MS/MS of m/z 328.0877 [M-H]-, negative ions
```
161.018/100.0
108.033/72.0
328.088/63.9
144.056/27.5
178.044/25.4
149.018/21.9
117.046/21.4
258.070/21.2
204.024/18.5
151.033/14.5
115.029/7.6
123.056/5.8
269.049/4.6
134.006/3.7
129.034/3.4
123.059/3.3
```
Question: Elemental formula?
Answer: C15H15N5O2S
Question: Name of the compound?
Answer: 3-{3-cyano-4H,5H,6H,7H-thieno[2,3-c]pyridin-2-yl}-1-(6-methoxypyridin-3-yl)urea
Question: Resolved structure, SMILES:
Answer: COc1ccc(NC(=O)Nc2sc3c(c2C#N)CCNC3)cn1
Question: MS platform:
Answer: Bruker timsTOF Pro 2
Question: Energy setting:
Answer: stepped 20/40/60 eV
Question: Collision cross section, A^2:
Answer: 183.1
